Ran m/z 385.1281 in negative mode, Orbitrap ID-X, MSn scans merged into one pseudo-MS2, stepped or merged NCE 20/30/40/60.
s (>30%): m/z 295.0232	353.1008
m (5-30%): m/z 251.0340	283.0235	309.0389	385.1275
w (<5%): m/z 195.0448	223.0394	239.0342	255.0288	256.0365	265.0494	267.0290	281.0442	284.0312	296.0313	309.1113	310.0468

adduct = [M-H]-
candidate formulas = C15H29ClFN2O2PS (-1.6 ppm), C13H23F5O7 (-2.6 ppm), C17H24ClFN4OS (+2.7 ppm), C21H22O7 (-3.0 ppm), C14H22N6O5S (-4.8 ppm); 65 CHNOPSFCl formulas within 5 ppm
formula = C21H22O7
class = Anthracenes / Anthraquinones
np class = Polyketides > Polycyclic aromatic polyketides > Anthraquinones and anthrones
smiles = CCCCCC(OC)c1c(O)cc2c(c1O)C(=O)c1c(O)cc(O)cc1C2=O
name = 1,3,6,8-Tetrahydroxy-2-[(1S)-1-methoxyhexyl]anthracene-9,10-dione
reported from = Aspergillus versicolor
